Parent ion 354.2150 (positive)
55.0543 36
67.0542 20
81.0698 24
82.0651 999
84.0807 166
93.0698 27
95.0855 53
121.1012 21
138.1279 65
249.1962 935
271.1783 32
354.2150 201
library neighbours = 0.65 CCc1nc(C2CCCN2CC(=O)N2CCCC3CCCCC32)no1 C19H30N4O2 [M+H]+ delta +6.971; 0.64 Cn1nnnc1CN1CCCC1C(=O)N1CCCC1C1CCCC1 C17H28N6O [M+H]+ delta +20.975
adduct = [M+Na]+
neutral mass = 331.2260
formula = C19H29N3O2
precursor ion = C19H29N3NaO2+
fragments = 249.1962 C15H25N2O+, 84.0807 C5H10N+, 82.0651 C5H8N+
smiles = Cc1cc(C2CCCN2CC(=O)N2CCCC3CCCCC32)no1
instrument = Orbitrap ID-X, MSn scans merged into one pseudo-MS2
collision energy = stepped or merged NCE 20/30/40/60
